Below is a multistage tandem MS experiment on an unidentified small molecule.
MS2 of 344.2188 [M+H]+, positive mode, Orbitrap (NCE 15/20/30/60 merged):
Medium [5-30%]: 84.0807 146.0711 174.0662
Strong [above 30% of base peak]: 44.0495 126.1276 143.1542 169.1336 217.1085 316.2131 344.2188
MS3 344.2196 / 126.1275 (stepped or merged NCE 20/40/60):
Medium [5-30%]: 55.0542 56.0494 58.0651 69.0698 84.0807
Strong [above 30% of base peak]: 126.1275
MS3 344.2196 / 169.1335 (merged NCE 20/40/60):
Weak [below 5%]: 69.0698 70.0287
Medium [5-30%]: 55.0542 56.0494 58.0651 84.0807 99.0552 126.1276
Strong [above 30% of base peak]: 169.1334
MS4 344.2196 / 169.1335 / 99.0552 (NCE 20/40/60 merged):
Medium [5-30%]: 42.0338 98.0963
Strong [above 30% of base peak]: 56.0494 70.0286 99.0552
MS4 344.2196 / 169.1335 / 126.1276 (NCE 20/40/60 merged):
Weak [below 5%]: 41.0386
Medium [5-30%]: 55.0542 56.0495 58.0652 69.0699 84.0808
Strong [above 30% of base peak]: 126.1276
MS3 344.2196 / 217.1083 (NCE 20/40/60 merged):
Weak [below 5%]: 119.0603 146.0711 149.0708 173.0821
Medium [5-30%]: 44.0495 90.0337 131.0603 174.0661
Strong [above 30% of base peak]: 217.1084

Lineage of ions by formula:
C17H26N7O+, minus C9H10N6O gives C8H16N+
C17H26N7O+, minus C8H9N5 gives C9H17N2O+, minus C5H10 gives C4H7N2O+
C17H26N7O+, minus C8H9N5 gives C9H17N2O+, minus CHNO gives C8H16N+
What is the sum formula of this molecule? C17H25N7O
Tentative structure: CC1CCN(CCNC(=O)Nc2cccc(-n3nnnc3C)c2)CC1
